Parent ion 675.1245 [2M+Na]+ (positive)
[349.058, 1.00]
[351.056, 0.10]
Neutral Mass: 326.0683
Formula: C15H11ClN6O
Rdbe: 13
Instrument: Bruker timsTOF Pro 2
Collision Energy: 40 eV
Ccs: 237.3
